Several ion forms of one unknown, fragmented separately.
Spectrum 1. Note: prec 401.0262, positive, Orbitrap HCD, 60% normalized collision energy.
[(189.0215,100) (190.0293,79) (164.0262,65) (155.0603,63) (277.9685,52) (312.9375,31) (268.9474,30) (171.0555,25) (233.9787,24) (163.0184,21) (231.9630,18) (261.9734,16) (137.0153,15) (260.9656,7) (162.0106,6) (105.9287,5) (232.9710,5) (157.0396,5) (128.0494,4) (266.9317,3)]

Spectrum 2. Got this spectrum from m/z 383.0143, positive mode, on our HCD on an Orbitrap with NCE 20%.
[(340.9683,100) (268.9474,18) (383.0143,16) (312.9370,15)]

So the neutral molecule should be 400.0189 from 401.0262 as [M+H]+, 400.0176 from 383.0143 as [M+H-H2O]+.
formula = C16H18BrClN2O3
fragments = from the [M+H]+ precursor, 312.9375 C11H7BrClN2O2+, 277.9685 C11H7BrN2O2+, 268.9474 C10H7BrClN2+, 266.9317 C10H5BrClN2+
smiles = CCOC(=O)c1nc(Br)n(C(C)C)c1C(O)c1ccc(Cl)cc1
